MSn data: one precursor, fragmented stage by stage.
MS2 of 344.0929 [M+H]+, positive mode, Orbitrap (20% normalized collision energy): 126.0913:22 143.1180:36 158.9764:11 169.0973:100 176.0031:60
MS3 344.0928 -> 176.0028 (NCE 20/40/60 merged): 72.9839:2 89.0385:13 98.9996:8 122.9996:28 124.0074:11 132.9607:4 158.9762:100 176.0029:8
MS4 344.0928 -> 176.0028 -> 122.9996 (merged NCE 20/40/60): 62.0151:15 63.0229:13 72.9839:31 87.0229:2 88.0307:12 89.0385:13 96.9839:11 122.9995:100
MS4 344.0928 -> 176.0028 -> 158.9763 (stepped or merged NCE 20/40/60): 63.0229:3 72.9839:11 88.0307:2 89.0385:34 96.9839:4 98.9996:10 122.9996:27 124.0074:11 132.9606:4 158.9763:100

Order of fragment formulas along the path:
C15H20Cl2N3O2+ -(C8H12N2O2)-> C7H8Cl2N+ -(ClH4N)-> C7H4Cl+
C15H20Cl2N3O2+ -(C8H12N2O2)-> C7H8Cl2N+ -(H3N)-> C7H5Cl2+
1. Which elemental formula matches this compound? C15H19Cl2N3O2
2. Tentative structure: C(NC(=O)NC(C)CN1CCCC1=O)c1cccc(Cl)c1Cl
